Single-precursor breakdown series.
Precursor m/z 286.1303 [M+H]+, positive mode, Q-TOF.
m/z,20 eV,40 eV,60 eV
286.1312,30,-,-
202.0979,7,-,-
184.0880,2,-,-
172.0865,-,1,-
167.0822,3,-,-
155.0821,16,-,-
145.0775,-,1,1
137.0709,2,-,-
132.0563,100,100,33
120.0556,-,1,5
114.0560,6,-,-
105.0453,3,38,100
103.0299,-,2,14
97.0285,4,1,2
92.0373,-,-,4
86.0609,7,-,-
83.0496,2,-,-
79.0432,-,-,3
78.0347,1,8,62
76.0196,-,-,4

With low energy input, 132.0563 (C7H6N3+) is the prominent product ion; with high energy input, 105.0453 (C6H5N2+) is.
Formula	C14H15N5O2
Smiles	Cc1noc(C2OCCC2CNc2cccnc2C#N)n1
Name	3-({[(2S,3S)-2-(3-methyl-1,2,4-oxadiazol-5-yl)oxolan-3-yl]methyl}amino)pyridine-2-carbonitrile
